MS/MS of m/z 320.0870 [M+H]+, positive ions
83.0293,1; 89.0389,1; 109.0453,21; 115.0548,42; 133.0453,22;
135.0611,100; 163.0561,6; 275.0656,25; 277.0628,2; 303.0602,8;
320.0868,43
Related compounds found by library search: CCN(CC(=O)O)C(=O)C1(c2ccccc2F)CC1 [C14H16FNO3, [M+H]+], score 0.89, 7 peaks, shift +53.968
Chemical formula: C15H14FN3O2S
What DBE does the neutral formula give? 10
Report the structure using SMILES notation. O=C(N)Cc1csc(NC(=O)C2(c3ccc(F)cc3)CC2)n1
What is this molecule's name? N-[4-(carbamoylmethyl)-1,3-thiazol-2-yl]-1-(4-fluorophenyl)cyclopropane-1-carboxamide
MS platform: Bruker timsTOF Pro 2
Collision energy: 20/40/60 eV combined
Collision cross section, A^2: 173.0
